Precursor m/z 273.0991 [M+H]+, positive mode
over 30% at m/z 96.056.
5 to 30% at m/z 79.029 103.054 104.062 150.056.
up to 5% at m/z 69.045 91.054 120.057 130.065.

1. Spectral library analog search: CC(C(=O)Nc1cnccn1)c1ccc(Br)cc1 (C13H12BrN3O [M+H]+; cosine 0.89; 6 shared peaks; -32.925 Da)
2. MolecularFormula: C13H12N4O3
3. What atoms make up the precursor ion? C13H13N4O3+
4. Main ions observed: 150.056 C8H8NO2+, 120.057 C6H6N3+, 104.062 C8H8+, 103.054 C8H7+, 96.056 C4H6N3+, 79.029 C4H3N2+
5. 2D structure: O=C(CCc1cccc([N+](=O)[O-])c1)Nc1cnccn1
6. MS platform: Bruker timsTOF Pro 2
7. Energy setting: 40 eV
8. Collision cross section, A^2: 155.6
